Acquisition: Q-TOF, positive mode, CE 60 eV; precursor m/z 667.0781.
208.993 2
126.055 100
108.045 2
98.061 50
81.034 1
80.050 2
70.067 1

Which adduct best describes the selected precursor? [2M+H]+
Formula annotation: C15H12ClN3O2S
Substructures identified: lactam; benzene ring; thiophene; aryl chloride
Structure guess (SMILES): O=C1CC(c2nc(-c3sc4ccccc4c3Cl)no2)CCN1
